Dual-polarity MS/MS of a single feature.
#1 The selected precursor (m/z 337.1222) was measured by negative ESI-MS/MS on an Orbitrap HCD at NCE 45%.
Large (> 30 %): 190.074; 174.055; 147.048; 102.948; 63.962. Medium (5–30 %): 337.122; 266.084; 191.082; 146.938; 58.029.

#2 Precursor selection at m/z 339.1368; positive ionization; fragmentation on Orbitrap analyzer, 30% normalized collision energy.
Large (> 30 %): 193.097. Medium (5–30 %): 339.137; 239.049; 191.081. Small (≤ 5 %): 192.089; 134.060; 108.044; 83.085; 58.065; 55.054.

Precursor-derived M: 338.1295 from 337.1222 as [M-H]-, 338.1295 from 339.1368 as [M+H]+.
1. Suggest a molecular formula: C16H22N2O4S
2. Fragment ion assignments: from the [M-H]- precursor, 191.082 C10H11N2O2-; 190.074 C10H10N2O2-; 174.055 C10H8NO2-; 147.048 C6H11O2S-; 63.962 O2S-
3. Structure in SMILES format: CN1CCOc2ccc(NS(=O)(=O)C3CCCCC3)cc2C1=O
